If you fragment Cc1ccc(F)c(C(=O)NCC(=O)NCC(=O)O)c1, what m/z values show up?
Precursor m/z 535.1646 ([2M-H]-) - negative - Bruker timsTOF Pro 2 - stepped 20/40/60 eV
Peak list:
tall, above 30% of base peak:
267.0783 [C12H12FN2O4-]
medium, 5-30%:
113.0357 [C4H5N2O2-]
short, below 5%:
146.0629, 89.0412, 74.0250 [C2H4NO2-]
